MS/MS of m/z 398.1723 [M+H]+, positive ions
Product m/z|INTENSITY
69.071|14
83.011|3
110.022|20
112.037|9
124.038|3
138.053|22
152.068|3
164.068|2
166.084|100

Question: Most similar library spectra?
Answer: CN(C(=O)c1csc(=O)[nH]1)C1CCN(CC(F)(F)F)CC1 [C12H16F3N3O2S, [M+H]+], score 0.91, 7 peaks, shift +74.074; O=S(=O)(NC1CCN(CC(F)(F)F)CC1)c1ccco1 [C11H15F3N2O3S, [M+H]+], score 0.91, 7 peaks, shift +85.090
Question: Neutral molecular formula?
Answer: C16H26F3N3O3S
Question: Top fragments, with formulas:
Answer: 166.084 C7H11F3N+, 138.053 C5H7F3N+, 110.022 C3H3F3N+
Question: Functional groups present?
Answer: amide; tertiary amine; sulfonamide; piperidine; trifluoromethyl
Question: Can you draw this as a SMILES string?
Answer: O=C(C1CCCC1)N1CC(S(=O)(=O)NC2CCCN(CC(F)(F)F)C2)C1
Question: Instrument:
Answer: Bruker timsTOF Pro 2
Question: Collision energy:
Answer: 60 eV
Question: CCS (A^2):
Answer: 181.3
